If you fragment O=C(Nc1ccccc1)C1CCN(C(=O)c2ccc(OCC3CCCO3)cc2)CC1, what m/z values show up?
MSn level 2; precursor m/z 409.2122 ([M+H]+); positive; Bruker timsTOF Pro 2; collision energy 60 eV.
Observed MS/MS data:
Abundant (> 30 %): [121.0287]
Less abundant (5–30 %): [85.0650, 93.0335]
Low abundance (≤ 5 %): [65.0389, 67.0544]
